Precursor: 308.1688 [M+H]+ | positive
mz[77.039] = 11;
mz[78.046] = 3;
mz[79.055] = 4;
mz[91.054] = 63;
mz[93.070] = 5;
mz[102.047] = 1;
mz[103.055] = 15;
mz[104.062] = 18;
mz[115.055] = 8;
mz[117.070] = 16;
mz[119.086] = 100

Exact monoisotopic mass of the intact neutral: 307.1606
Determine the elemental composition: C17H25NO2S
Compound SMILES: Cc1ccc(C)c(CS(=O)C(C)C(=O)NC2CCCC2)c1
Instrument: Bruker timsTOF Pro 2
Which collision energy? 60 eV
CCS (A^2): 171.6
